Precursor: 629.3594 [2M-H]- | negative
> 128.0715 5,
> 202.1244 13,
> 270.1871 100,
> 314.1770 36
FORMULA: C19H25NO3
SMILES: O=C(O)C1CCCN(C(=O)C2CCC(c3ccccc3)CC2)C1
NAME: 1-(4-phenylcyclohexanecarbonyl)piperidine-3-carboxylic acid
INSTRUMENT: Bruker timsTOF Pro 2
COLLISION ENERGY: 60 eV
CCS: 255.7
